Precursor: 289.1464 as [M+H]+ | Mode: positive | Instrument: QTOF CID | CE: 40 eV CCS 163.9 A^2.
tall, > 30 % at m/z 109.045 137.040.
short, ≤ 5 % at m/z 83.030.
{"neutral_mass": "288.1386", "formula": "C15H17FN4O", "diagnostic_ions": "109.045 = fluorobenzyl", "smiles": "Cc1cc(F)ccc1C(=O)N1CCCCC1c1nc[nH]n1", "name": "1-(4-fluoro-2-methylbenzoyl)-2-(1H-1,2,4-triazol-3-yl)piperidine"}
